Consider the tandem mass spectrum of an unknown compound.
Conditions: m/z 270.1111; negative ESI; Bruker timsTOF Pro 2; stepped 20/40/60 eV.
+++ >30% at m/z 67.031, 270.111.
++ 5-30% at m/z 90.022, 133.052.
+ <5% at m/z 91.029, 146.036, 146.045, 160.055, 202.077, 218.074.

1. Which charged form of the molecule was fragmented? [M-H]-
2. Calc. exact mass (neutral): 271.1182
3. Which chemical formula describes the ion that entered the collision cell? C12H12N7O-
4. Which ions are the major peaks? 67.031 C3H3N2-
5. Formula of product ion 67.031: C3H3N2-
6. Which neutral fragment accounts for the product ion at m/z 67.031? C9H9N5O
7. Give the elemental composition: C12H13N7O
8. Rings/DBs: 10
9. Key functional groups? amide, pyridine, imidazole
10. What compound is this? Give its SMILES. c1cncn1CCNC(=O)c1cnc2c(c1)nnn2C
